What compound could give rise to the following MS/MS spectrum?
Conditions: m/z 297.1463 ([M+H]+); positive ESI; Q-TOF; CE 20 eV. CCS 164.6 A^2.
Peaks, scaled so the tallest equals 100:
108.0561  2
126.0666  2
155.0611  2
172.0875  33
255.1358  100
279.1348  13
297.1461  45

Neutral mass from [M+H]+: 297.1463 - 1.0073 = 296.1390 Da.
30 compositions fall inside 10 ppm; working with C15H16N6O (+1.6 ppm; RDBE 11).
Consistent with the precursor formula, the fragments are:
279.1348 C15H15N6+, loss of water (H2O)
255.1358 C13H15N6+, loss of ketene (C2H2O)
172.0875 C10H10N3+, loss of C5H7N3O
Fragment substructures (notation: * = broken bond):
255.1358 *Nc1ccn(C2CCN(c3ncccc3C#N)C2)n1
172.0875 *C1CCN(c2ncccc2C#N)C1
Structure: CC(=O)Nc1ccn(C2CCN(c3ncccc3C#N)C2)n1 (C15H16N6O).
